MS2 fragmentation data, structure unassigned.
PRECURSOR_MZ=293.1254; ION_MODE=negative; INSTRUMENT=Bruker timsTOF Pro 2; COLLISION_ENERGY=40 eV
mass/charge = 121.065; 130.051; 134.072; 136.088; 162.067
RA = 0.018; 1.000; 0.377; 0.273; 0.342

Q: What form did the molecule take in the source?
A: [M-H]-
Q: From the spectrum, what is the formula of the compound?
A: C13H18N4O4
Q: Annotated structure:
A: Cn1nc(C2CC2)nc1CC(=O)N1CCOCC1C(=O)O
